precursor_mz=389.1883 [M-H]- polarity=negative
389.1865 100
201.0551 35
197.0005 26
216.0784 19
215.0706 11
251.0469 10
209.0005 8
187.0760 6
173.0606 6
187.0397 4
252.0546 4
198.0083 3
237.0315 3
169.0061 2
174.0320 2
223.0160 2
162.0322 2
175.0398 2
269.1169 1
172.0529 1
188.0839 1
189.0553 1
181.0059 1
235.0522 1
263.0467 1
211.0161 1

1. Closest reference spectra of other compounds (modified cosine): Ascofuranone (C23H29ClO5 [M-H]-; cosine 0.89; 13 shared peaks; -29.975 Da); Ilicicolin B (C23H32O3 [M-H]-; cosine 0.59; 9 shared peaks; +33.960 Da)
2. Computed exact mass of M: 390.1962
3. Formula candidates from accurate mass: C13H29ClF2N6O3 (-0.5 ppm), C23H31ClO3 (-1.5 ppm), C12H30N4O10 (-1.6 ppm), C17H31F4O3P (+2.3 ppm), C21H30ClF3O (+4.7 ppm); 41 CHNOPSFCl formulas within 5 ppm
4. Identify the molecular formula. C23H31ClO3
5. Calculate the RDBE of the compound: 8
6. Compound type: Lipids and lipid-like molecules > Prenol lipids > Sesquiterpenoids
7. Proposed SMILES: CC(C)=CCCC(C)=CCCC(C)=CCc1c(O)c(Cl)c(C)c(C=O)c1O
8. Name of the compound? Ilicicolin A
9. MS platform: Orbitrap ID-X
10. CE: NCE 20/45/60 merged
